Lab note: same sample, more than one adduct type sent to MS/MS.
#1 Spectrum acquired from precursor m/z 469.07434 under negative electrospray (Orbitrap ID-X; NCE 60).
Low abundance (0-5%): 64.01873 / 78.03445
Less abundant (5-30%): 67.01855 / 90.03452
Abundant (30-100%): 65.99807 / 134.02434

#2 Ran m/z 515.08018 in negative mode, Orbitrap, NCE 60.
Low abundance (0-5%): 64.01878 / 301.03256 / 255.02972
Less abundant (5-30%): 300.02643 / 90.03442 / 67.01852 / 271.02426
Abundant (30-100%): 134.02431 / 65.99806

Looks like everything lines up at 470.0816 from 469.07434 as [M-H]-, 470.0820 from 515.08018 as [M+HCOO]- neutral.
Formula	C20H12F6N4O3
Fragments	from the [M-H]- precursor, 134.02434 C7H4NO2-, 90.03452 C6H4N-, 67.01855 C4H3O-, 65.99807 C3NO-, 64.01873 C4H2N-
Smiles	O=C(Nc1cnn(Cc2ccc(C(F)(F)F)cc2C(F)(F)F)c1)c1cc(-c2ccco2)on1
Name	Ceapin-A7
